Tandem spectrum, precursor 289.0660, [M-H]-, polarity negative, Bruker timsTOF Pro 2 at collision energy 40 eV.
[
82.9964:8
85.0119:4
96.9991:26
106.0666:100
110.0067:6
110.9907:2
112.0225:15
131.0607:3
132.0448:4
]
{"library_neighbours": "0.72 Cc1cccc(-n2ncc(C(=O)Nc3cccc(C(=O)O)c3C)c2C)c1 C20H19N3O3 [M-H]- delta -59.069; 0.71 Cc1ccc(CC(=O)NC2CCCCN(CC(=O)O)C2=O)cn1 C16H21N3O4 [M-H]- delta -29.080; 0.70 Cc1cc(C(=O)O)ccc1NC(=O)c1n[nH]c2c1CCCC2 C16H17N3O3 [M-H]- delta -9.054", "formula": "C14H14N2O3S", "precursor_ion": "C14H13N2O3S-", "fragments": "112.0225 C5H6NS-; 110.0067 C5H4NS-; 106.0666 C7H8N-; 96.9991 C4H3NS-; 82.9964 C4H3S-", "rdbe": "9", "groups": "carboxylic acid; amide; benzene ring; thiazole", "smiles": "Cc1cc(NC(=O)CCc2cscn2)ccc1C(=O)O"}
